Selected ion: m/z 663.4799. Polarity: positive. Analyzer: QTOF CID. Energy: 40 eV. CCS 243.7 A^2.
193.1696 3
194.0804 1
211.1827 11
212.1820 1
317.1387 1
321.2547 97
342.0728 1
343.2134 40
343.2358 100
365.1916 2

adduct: [2M+Na]+
neutral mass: 320.2464
formula: C19H32N2O2
fragments: 343.2358 C19H32N2NaO2+
smiles: C=C(C)CC(C)C(=O)N1CCCCCCNC(=O)C2CCCC21
